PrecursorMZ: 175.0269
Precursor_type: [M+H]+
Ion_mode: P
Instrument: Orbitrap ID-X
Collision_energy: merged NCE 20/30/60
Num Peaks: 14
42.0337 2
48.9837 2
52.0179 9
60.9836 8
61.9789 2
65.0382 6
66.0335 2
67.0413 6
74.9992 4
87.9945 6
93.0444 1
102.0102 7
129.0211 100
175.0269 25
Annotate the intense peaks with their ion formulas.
129.0211 C5H6ClN2+
Composition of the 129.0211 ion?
C5H6ClN2+
Write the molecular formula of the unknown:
C6H7ClN2O2
Which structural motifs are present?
carboxylic acid, pyrazole, aryl chloride
Translate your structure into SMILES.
Cc1nn(CC(=O)O)cc1Cl
